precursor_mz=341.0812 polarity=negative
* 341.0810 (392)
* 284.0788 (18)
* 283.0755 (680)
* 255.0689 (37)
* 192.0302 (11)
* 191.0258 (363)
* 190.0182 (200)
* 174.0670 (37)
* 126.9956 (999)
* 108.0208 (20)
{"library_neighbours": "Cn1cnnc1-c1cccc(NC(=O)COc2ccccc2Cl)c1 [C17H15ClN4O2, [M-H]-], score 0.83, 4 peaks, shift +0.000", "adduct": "[M-H]-", "neutral_mass": "342.0884", "formula": "C17H15ClN4O2", "precursor_ion": "C17H14ClN4O2-", "smiles": "O=C(COc1ccc(Cl)cc1)Nc1ccn(Cc2ccncc2)n1", "name": "2-(4-chlorophenoxy)-N-{1-[(pyridin-4-yl)methyl]-1H-pyrazol-3-yl}acetamide", "instrument": "Bruker timsTOF Pro 2", "collision_energy": "stepped 20/40/60 eV", "ccs": "188.5"}
